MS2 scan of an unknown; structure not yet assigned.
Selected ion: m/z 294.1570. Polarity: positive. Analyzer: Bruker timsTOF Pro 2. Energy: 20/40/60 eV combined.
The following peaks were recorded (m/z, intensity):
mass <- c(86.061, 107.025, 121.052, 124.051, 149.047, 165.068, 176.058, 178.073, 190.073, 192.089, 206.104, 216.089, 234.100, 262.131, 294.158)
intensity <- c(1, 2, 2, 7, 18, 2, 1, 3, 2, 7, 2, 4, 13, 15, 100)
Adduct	[M+H]+
Neutral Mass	293.1488
Neutral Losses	CH4O (methanol) to 262.131
Formula	C13H19N5O3
Rdbe	7
Smiles	COCCC1COCCN1c1nc2c(cnn2C)c(=O)[nH]1
